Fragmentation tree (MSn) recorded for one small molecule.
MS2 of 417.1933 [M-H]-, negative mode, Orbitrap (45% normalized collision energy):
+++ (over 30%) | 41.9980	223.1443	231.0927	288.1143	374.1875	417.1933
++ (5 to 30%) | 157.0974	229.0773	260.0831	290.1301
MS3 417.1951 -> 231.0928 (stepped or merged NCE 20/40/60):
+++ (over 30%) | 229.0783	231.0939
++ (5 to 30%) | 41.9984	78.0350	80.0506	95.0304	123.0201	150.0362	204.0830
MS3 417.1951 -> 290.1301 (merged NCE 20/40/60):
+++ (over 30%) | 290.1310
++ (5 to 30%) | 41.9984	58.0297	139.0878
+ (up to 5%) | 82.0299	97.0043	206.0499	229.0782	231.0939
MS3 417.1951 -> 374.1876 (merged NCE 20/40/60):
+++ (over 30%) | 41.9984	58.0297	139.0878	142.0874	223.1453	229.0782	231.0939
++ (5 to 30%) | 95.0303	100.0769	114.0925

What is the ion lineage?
C21H26FN4O4- -(CHNO)-> C20H25FN3O3-
FORMULA: C21H27FN4O4
SMILES: O=C(CN1CCC2(CC1)NC(=O)N(Cc1ccc(F)cc1)C2=O)NCC1CCCO1
